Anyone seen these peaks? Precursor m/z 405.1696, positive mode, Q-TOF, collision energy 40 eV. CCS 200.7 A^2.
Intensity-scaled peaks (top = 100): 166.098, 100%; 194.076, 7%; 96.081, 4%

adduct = [M+H]+
neutral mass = 404.1615
precursor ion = C20H26ClN4O3+
formula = C20H25ClN4O3
groups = amide; alcohol; benzene ring; pyrrolidine; aryl chloride
smiles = O=C(Cn1nc2n(c1=O)CCCCC2)N1CCC(O)(Cc2ccc(Cl)cc2)C1
